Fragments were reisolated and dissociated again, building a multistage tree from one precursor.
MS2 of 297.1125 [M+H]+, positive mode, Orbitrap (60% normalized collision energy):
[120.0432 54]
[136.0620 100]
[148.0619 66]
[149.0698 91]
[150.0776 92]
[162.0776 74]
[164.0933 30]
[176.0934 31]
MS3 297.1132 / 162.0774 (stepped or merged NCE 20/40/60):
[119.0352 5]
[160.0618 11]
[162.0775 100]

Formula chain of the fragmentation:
C11H17N6O2S+, minus C4H9NO2S gives C7H8N5+
formula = C11H16N6O2S
smiles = CC1CN(c2ncnc3nc[nH]c23)CCN1S(C)(=O)=O
name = 6-[(3S)-4-methanesulfonyl-3-methylpiperazin-1-yl]-7H-purine
